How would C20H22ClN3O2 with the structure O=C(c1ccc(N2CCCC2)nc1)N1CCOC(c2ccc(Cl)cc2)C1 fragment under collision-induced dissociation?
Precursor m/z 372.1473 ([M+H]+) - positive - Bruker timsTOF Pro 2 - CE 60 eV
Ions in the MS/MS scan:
HIGH, above 30% of base peak at m/z 78.034 [C5H4N+] 106.030 [C6H4NO+] 135.056 [C7H7N2O+] 147.092 [C9H11N2+] 148.100 [C9H12N2+] 175.087 [C10H11N2O+] 177.103 [C10H13N2O+] 370.133.
